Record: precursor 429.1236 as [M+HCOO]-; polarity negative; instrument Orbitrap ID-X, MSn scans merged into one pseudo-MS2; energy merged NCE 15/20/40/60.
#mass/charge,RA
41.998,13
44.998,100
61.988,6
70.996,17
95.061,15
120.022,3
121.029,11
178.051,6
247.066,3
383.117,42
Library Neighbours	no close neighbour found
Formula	C19H20N4O3S
Fragments	383.117 C19H19N4O3S-; 121.029 C7H5O2-; 95.061 C5H7N2-; 44.998 CHO2-; 41.998 CNO-
Groups	ester, amide, methoxy, benzene ring, pyrazole, thiazole
Smiles	COC(=O)c1ccc(C(=O)NCCc2csc(-n3nc(C)cc3C)n2)cc1
